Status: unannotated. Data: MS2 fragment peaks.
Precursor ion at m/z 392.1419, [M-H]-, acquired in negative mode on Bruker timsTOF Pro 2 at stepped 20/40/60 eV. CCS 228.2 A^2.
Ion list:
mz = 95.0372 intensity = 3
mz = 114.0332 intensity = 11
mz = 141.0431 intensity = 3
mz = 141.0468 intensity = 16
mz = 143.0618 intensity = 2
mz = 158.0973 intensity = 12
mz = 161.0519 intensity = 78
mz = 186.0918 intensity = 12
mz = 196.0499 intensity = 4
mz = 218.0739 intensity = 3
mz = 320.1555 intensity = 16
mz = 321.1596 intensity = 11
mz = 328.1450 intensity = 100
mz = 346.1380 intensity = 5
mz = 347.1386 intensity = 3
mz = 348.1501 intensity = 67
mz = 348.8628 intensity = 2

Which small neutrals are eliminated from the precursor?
CO2 (carbon dioxide) to 348.1501; CH2O2 (formic acid (or H2O + CO)) to 346.1380
Anyone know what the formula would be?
C22H20FN3O3
Substructures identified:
carboxylic acid; amide; benzene ring; piperidine; pyrazole; aryl fluoride
Annotated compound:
1-[3-fluoro-4-(1H-pyrazol-1-yl)benzoyl]-4-phenylpiperidine-4-carboxylic acid
Please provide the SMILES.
O=C(c1ccc(-n2cccn2)c(F)c1)N1CCC(C(=O)O)(c2ccccc2)CC1
